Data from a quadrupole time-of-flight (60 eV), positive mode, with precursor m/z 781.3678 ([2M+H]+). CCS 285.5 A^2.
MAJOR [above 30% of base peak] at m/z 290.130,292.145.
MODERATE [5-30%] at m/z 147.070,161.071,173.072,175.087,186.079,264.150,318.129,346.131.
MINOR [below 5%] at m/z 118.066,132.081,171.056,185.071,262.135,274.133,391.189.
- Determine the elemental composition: C21H22N6O2
- Can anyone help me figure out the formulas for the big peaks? 346.131 C19H16N5O2+; 290.130 C18H16N3O+; 175.087 C10H11N2O+
- Structure, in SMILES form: CCNC(=O)N1CCc2ccc(NC(=O)c3cn(-c4cccc(C)c4)nn3)cc21
- Structure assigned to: N-ethyl-6-[1-(3-methylphenyl)-1H-1,2,3-triazole-4-amido]-2,3-dihydro-1H-indole-1-carboxamide
